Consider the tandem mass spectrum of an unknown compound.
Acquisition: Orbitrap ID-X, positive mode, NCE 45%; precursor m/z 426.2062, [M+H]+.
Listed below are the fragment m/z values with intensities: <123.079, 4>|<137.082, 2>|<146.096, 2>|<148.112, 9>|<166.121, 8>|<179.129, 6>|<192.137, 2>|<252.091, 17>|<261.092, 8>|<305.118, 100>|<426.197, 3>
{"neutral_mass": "425.1998", "precursor_ion": "C21H28N7OS+", "fragments": "305.118 C13H17N6OS+, 261.092 C11H13N6S+, 148.112 C10H14N+", "formula": "C21H27N7OS", "rdbe": "12", "groups": "amide, aniline nitrogen, thioether, benzene ring, pyrazole, pyrimidine", "smiles": "CCN(CCNC(=O)c1nc(N2CCSCC2)c2cnn(C)c2n1)c1ccccc1", "name": "N-{2-[ETHYL(PHENYL)AMINO]ETHYL}-1-METHYL-4-(THIOMORPHOLIN-4-YL)-1H-PYRAZOLO[3,4-D]PYRIMIDINE-6-CARBOXAMIDE"}
